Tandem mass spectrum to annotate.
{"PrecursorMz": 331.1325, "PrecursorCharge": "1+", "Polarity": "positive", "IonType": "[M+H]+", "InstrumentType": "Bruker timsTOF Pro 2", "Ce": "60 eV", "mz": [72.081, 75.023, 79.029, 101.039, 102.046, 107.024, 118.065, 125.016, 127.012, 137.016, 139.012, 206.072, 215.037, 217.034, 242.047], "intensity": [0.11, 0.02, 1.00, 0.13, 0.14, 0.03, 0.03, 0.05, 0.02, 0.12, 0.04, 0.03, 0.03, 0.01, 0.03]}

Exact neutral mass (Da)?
330.1247
What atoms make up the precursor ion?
C17H20ClN4O+
Which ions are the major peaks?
137.016 C8H6Cl+; 125.016 C7H6Cl+; 118.065 C8H8N+; 107.024 C5H3N2O+; 102.046 C8H6+; 101.039 C8H5+; 79.029 C4H3N2+; 72.081 C4H10N+
Any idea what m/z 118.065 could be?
C8H8N+
Neutral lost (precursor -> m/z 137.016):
C9H14N4O
Which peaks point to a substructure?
125.016 = chlorobenzyl
Which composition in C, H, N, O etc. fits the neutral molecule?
C17H19ClN4O
Ring/double-bond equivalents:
10
Functional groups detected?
amide; tertiary amine; benzene ring; pyrrolidine; aryl chloride
What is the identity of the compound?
N-[2-(2-chlorophenyl)-2-(pyrrolidin-1-yl)ethyl]pyrazine-2-carboxamide
Which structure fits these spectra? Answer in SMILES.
O=C(NCC(c1ccccc1Cl)N1CCCC1)c1cnccn1
